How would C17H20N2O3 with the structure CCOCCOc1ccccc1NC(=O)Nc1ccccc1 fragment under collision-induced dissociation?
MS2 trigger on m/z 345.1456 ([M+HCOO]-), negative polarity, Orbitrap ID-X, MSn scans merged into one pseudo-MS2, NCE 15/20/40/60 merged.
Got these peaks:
over 30%: 92.0505,108.0455,134.0611,180.1025,299.1391 | 5 to 30%: 43.0188,44.9977,45.0344,93.0346,107.0377,118.0299 | up to 5%: 41.0031,65.0396,132.0455
